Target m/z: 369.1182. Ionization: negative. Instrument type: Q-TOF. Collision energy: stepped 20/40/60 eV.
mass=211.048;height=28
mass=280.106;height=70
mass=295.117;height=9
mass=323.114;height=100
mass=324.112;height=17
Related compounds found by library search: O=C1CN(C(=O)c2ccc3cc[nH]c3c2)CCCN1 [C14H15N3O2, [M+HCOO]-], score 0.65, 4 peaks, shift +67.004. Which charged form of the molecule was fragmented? [M+HCOO]-. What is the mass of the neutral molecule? 324.1198. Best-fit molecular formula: C15H15F3N4O. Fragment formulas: 323.114 C15H14F3N4O-; 295.117 C14H14F3N4-; 280.106 C14H13F3N3-; 211.048 C10H6F3N2-. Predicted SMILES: NC(=O)C1CN(c2cc(C(F)(F)F)nc3ccccc23)CCN1.
